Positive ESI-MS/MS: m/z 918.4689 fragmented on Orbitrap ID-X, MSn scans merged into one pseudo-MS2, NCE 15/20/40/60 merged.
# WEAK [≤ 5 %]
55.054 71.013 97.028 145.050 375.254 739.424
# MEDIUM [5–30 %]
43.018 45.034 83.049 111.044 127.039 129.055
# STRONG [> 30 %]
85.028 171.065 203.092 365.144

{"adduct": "[M+NH4]+", "formula": "C44H68O19", "np_class": "Terpenoids / Steroids", "groups": "ester; lactone; alcohol; methoxy; glycoside; steroid-type tetracycle", "name": "challenge-055", "smiles": "COC1CC(OC2CCC3(C)C(CCC4C3CCC3(C)C(C5=CC(=O)OC5)C(OC(C)=O)CC43O)C2)OC(C)C1OC1OC(COC2OC(CO)C(O)C(O)C2O)C(O)C(O)C1O"}
